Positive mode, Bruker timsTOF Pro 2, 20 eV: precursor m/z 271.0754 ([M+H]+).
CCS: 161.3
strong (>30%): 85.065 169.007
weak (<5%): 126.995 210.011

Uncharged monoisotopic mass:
270.0674
Which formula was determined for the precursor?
C11H15N2O4S+
For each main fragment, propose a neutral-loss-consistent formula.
169.007 C6H5N2O2S+, 126.995 C4H3N2OS+, 85.065 C5H9O+
What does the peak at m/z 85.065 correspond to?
C5H9O+
Loss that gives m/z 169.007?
C5H10O2
Provide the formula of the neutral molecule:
C11H14N2O4S
From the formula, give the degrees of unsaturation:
6
Detected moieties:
ester, amide, methoxy, thiazole
Candidate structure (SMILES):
c1(C(=O)OC2CC(OC)C2)csc(NC(C)=O)n1
